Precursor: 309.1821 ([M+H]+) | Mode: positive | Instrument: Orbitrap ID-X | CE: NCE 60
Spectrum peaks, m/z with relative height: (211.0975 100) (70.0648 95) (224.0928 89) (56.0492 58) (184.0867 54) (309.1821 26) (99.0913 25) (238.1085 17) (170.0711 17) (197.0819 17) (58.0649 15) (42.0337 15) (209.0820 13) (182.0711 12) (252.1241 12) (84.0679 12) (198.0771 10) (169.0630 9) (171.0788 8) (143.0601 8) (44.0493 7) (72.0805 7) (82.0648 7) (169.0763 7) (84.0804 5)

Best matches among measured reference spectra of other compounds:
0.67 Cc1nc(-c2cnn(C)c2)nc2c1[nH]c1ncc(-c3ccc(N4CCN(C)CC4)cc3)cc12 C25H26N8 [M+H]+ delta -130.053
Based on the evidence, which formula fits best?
C17H20N6
MS2 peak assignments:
224.0928 C12H10N5+; 211.0975 C12H11N4+; 99.0913 C5H11N2+; 70.0648 C4H8N+; 56.0492 C3H6N+
What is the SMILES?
CN1CCN(c2cc3c(nn2)N2CCN3c3ccccc32)CC1
